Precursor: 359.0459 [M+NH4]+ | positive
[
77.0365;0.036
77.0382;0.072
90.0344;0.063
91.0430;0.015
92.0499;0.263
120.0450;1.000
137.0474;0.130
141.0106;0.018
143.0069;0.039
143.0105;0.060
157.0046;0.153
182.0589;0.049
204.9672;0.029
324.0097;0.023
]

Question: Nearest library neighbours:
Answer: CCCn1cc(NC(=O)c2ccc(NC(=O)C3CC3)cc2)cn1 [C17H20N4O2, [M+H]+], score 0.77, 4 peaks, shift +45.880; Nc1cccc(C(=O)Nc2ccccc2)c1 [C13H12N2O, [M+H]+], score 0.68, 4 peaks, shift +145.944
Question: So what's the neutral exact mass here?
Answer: 341.0125
Question: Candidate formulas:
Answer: C14H12ClNO5S (-1.2 ppm), C8H11ClF3NO8 (-1.3 ppm), C17H8ClNO5 (+8.7 ppm), C14H10F2NO3PS (+9.9 ppm); 107 CHNOPSFCl formulas within 10 ppm
Question: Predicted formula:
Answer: C14H12ClNO5S
Question: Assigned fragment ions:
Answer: 120.0450 C7H6NO+, 92.0499 C6H6N+, 90.0344 C6H4N+, 77.0382 C6H5+
Question: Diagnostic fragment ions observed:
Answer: 77.0382 = phenyl
Question: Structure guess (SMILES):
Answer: COc1cc(S(=O)(=O)Nc2cccc(C(=O)O)c2)ccc1Cl
Question: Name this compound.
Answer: 3-(4-chloro-3-methoxybenzenesulfonamido)benzoic acid
Question: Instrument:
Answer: Bruker timsTOF Pro 2
Question: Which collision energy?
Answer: 40 eV
Question: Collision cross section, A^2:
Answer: 183.5
